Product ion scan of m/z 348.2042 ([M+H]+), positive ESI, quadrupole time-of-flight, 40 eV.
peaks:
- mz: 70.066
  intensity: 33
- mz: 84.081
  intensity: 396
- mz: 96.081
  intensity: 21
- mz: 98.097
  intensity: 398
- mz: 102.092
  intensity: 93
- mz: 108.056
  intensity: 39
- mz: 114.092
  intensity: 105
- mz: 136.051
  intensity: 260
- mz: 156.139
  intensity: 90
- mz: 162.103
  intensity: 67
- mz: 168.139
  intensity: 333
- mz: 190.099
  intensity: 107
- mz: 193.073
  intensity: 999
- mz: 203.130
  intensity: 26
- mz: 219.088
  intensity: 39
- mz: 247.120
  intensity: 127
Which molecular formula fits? C17H25N5O3
Note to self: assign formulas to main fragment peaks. 193.073 C8H9N4O2+; 98.097 C6H12N+; 84.081 C5H10N+
Please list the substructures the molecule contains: tertiary amine, piperidine, imidazole, pyrimidine
Write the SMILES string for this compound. Cn1c(=O)c2nc(CN3CCCC(OCC4CC4)C3)[nH]c2n(C)c1=O
